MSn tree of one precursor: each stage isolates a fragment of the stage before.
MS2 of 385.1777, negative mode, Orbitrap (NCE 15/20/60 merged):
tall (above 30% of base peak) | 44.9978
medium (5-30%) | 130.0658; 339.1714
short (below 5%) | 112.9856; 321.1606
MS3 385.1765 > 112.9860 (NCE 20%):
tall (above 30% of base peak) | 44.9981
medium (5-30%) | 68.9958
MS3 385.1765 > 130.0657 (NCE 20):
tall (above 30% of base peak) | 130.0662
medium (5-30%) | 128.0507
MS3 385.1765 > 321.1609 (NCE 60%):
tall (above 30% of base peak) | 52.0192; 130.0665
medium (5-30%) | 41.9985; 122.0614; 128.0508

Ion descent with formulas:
C21H25N2O5- -(C12H17NO5)-> C9H8N-
C21H25N2O5- -(CH4O3)-> C20H21N2O2-
1. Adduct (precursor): [M+HCOO]-
2. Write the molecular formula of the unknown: C20H24N2O3
3. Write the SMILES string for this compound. CC(C)Oc1ccccc1CNC(=O)NC1c2ccccc2CC1O
